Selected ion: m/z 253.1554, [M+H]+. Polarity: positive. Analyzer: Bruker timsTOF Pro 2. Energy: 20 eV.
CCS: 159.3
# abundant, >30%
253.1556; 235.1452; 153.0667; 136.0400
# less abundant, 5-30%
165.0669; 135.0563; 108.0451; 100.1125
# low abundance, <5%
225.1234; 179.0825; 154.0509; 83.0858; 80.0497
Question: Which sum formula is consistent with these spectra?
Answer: C13H20N2O3
Question: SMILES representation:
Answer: c1(C2CC2)ocnc1C(=O)NC(CO)C(C)(C)C
